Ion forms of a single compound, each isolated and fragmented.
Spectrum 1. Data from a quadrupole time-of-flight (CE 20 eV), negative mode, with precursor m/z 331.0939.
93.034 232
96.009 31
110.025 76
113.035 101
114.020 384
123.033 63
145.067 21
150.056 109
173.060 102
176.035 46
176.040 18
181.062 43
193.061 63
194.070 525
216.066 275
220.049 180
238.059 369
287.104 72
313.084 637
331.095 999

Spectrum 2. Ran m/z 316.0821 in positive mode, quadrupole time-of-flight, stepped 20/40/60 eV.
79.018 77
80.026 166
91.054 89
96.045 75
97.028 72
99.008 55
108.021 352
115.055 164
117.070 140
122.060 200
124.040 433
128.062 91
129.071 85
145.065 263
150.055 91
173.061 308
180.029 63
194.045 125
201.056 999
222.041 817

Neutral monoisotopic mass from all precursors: 332.1012 from 331.0939 as [M-H]-; 332.1014 from 316.0821 as [M+H-NH3]+.
Question: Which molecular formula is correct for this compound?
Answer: C16H16N2O6
Question: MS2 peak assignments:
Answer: from the [M-H]- precursor, 313.084 C16H13N2O5-; 238.059 C10H10N2O5-; 216.066 C12H10NO3-; 194.070 C9H10N2O3-; 114.020 C4H4NO3-
Question: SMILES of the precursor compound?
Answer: NC(=O)CC(NC(=O)c1ccc(COc2ccccc2)o1)C(=O)O
